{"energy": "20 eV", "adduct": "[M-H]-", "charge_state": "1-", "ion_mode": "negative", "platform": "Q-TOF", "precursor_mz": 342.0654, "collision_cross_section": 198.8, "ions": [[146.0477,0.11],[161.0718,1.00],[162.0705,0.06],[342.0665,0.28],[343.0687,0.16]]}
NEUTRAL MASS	343.0724
FORMULA	C17H14ClN3O3
SMILES	COc1ncc(C)cc1NC(=O)c1cc(-c2cccc(Cl)c2)no1
